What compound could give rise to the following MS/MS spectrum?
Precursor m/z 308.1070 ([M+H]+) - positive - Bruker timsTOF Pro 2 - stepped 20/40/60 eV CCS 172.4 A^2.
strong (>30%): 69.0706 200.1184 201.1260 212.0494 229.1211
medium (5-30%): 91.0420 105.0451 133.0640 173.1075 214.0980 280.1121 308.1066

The [M+H]+ assignment implies a neutral mass of 308.1070 - 1.0073 = 307.0997 Da.
With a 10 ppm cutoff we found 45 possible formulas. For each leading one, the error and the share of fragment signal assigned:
C14H17N3O3S +2.2 ppm, 100%
C10H16F2N5O2P -4.1 ppm, 100%
C8H18N7O2PS +5.5 ppm, 100%
C11H15F2N3O5 +5.7 ppm, 96%
Rather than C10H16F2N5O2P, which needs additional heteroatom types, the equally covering C14H17N3O3S is selected (+2.2 ppm, RDBE 8).
Product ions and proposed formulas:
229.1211 C13H15N3O+, loss of CH3O2S
214.0980 C12H12N3O+, loss of C2H6O2S
212.0494 C8H10N3O2S+, loss of C6H8O
200.1184 C12H14N3+, loss of C2H4O3S
173.1075 C11H13N2+, loss of C3H5NO3S
105.0451 C6H5N2+, loss of C8H13NO3S
69.0706 C5H9+, loss of C9H9N3O3S
Substructure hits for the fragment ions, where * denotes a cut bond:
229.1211 *Nc1cccc(-c2noc(C(C)C3CC3)n2)c1
214.0980 *Nc1cccc(-c2noc(C(*)C3CC3)n2)c1
69.0706 *C(C)C1CC1
Answer: N-{3-[5-(1-cyclopropylethyl)-1,2,4-oxadiazol-3-yl]phenyl}methanesulfonamide; C14H17N3O3S; CC(c1nc(-c2cccc(NS(C)(=O)=O)c2)no1)C1CC1
